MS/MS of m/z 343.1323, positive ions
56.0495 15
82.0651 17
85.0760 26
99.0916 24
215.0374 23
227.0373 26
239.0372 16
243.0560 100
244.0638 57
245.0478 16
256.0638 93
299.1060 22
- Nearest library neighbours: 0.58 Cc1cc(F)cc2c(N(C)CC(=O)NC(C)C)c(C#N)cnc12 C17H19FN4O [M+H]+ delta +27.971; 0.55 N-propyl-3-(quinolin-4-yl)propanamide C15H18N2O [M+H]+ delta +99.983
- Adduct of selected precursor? [M+H]+
- Which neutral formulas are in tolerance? C18H19ClN4O (+0.8 ppm), C8H17ClF2N10O (+2.0 ppm), C18H18F4O2 (+2.1 ppm), C8H19F5N6OS (-3.2 ppm), C12H20F6O4 (-4.5 ppm); 38 CHNOPSFCl formulas within 5 ppm
- Anyone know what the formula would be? C18H19ClN4O
- Identify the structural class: Benzodiazepines / Dibenzodiazepines
- functional_groups: aniline nitrogen, benzene ring, piperazine, aryl chloride
- Structural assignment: C[N+]1([O-])CCN(C2=Nc3cc(Cl)ccc3Nc3ccccc32)CC1
- Proper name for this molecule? Clozapine N-oxide
- MS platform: Orbitrap ID-X
- Energy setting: 30% (normalized)
